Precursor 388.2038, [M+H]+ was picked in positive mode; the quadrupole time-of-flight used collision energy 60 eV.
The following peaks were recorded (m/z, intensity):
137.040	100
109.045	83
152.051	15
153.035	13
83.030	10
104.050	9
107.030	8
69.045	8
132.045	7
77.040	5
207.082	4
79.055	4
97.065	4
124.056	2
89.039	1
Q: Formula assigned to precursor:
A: C21H27FN3O3+
Q: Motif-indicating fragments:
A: 109.045 = fluorobenzyl
Q: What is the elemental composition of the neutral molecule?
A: C21H26FN3O3
Q: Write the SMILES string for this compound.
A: O=C(NC1CC(Cn2ccnc2)CC1O)c1ccc(F)c(COCC2CC2)c1
